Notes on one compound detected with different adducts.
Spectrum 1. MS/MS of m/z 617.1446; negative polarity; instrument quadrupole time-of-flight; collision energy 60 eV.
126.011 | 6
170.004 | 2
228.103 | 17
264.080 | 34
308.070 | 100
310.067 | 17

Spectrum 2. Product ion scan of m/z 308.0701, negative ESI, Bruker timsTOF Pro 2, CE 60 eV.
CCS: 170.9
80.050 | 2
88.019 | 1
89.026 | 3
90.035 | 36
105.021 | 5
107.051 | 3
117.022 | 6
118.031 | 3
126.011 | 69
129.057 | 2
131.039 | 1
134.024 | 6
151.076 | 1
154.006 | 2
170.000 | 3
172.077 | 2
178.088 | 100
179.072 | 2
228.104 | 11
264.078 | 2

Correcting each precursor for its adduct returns 309.0759 from 617.1446 as [2M-H]-, 309.0774 from 308.0701 as [M-H]-.
Question: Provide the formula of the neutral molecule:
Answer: C15H16ClNO4
Question: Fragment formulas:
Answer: from the [M-H]- precursor, 228.104 C14H14NO2-; 134.024 C7H4NO2-; 126.011 C6H5ClN-; 117.022 C7H3NO-; 90.035 C6H4N-
Question: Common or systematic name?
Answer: rac-4-[(3aR,6aS)-hexahydro-2H-cyclopenta[b]furan-3a-amido]-2-chlorobenzoic acid
Question: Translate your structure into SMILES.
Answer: O=C(O)c1ccc(NC(=O)C23CCCC2OCC3)cc1Cl
